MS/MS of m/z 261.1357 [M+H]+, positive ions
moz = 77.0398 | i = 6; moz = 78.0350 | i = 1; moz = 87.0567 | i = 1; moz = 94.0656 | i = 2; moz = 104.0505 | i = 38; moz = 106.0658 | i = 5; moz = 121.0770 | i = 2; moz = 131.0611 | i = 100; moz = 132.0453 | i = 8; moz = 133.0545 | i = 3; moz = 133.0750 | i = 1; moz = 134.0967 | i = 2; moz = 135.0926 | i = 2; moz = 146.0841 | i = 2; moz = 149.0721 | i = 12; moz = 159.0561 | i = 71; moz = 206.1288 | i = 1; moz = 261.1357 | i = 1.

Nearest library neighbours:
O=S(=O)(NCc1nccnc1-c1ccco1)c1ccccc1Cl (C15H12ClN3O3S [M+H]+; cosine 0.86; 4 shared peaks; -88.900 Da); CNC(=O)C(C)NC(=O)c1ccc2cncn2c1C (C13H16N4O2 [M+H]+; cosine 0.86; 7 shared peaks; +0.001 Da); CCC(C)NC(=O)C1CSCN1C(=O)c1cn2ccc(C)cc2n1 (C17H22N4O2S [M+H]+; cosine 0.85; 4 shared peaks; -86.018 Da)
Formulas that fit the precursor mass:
C8H19F3N4S (+0.7 ppm), C13H16N4O2 (+4.2 ppm), C13H24OS2 (+6.0 ppm), C8H14F2N8 (-9.7 ppm); 13 CHNOPSFCl formulas within 10 ppm
Predicted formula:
C13H16N4O2
For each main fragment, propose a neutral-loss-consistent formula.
159.0561 C9H7N2O+, 131.0611 C8H7N2+
Proposed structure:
Cc1c(C(=O)N(C)CCC(N)=O)ccc2cncn12
Instrument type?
Bruker timsTOF Pro 2
Which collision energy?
40 eV
